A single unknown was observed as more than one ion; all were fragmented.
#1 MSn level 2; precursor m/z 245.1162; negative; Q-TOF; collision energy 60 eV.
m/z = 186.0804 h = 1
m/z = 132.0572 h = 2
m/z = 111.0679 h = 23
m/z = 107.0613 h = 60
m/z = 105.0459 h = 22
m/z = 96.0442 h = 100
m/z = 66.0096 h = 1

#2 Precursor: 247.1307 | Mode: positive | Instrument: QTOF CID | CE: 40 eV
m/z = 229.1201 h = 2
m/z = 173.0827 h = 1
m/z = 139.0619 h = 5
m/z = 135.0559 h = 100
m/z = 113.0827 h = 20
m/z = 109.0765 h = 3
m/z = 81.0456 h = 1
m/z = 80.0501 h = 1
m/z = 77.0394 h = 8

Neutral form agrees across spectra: 246.1235 from 245.1162 as [M-H]-; 246.1234 from 247.1307 as [M+H]+.
Formula	C11H14N6O
Fragments	from the [M-H]- precursor, 111.0679 C4H7N4-, 107.0613 C6H7N2-, 105.0459 C6H5N2-
Smiles	n1(C)nc(C)nc1NC(=O)c1n[nH]c2c1CCC2
